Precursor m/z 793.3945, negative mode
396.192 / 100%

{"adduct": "[2M-H]-", "formula": "C22H27N3O4", "instrument": "Bruker timsTOF Pro 2", "collision_energy": "20 eV", "ccs": "286.8"}
